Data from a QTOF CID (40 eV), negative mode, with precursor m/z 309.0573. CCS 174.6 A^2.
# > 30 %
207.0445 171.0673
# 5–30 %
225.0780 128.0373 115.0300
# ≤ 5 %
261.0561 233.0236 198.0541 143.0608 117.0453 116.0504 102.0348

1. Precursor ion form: [M-H]-
2. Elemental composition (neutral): C13H15ClN4OS
3. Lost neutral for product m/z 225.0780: CH5ClS
4. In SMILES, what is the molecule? c1(-c2n[nH]c(C)n2)ccc(NC(=O)C(C)SC)cc1Cl
5. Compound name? N-[3-chloro-4-(5-methyl-1H-1,2,4-triazol-3-yl)phenyl]-2-(methylsulfanyl)propanamide
